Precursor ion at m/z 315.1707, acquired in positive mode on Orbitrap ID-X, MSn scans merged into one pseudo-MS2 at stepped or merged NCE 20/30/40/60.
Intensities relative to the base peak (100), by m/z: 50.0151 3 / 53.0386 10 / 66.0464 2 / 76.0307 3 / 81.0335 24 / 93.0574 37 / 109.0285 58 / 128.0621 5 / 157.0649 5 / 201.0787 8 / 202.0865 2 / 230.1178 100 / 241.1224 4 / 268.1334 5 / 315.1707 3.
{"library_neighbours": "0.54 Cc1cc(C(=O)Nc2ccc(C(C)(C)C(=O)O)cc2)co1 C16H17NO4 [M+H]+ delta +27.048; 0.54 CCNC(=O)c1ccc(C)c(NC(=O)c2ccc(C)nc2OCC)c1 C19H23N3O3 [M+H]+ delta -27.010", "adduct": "[M+H]+", "formula": "C18H22N2O3", "fragments": "230.1178 C14H16NO2+; 109.0285 C6H5O2+; 93.0574 C6H7N+; 81.0335 C5H5O+; 53.0386 C4H5+", "smiles": "CCOc1ccc(Oc2ccc(NC(=O)C(C)CN)cc2)cc1"}
